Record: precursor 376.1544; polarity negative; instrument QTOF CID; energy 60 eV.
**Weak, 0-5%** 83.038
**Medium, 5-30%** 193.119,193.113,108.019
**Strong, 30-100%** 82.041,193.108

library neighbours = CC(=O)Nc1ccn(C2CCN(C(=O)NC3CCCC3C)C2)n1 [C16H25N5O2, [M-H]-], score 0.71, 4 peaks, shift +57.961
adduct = [M+Cl]-
candidate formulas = C18H23N5O2 (-0.5 ppm), C10H27N7O4S (+1.4 ppm), C16H22F3N5 (+6.6 ppm); 29 CHNOPSFCl formulas within 10 ppm
formula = C18H23N5O2
precursor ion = C18H23ClN5O2-
fragments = 193.108 C9H13N4O-, 108.019 C4H2N3O-, 82.041 C3H4N3-
groups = amide; urea; benzene ring; piperidine; pyrazole
smiles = NC(=O)N1CCCC(C(=O)Nc2ccnn2CCc2ccccc2)C1
